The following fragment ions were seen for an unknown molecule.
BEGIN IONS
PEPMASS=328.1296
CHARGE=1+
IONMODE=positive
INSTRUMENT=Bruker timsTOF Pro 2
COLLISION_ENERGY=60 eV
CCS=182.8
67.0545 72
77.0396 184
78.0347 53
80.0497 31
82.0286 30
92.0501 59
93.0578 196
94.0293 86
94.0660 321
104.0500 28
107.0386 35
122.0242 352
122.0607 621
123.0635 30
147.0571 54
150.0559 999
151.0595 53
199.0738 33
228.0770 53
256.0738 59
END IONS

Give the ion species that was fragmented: [M+H]+. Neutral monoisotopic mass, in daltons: 327.1219. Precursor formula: C17H18N3O4+. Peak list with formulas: 256.0738 C13H10N3O3+, 147.0571 C8H7N2O+, 122.0607 C7H8NO+, 94.0660 C6H8N+, 94.0293 C5H4NO+, 93.0578 C6H7N+, 92.0501 C6H6N+, 77.0396 C6H5+. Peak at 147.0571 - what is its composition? C8H7N2O+. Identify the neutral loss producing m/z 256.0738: C4H8O. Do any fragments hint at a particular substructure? 77.0396 = phenyl. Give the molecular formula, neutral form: C17H17N3O4. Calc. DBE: 11. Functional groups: methoxy, benzene ring. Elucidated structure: COc1ccc(-c2noc(-c3coc(C4CCC4)n3)n2)cc1OC.
